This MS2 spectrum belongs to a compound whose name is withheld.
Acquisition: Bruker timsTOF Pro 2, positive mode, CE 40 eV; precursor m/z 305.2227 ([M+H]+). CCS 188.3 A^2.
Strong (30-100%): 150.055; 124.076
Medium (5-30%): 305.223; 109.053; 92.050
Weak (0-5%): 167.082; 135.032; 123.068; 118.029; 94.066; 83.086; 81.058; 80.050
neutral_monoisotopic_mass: 304.2151
To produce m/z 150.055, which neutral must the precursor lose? C10H21N
Molecular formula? C18H28N2O2
Unsaturation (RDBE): 6
Canonical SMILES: COc1ccc(CC(=O)NC2CCCC(C(C)C)CC2)nc1
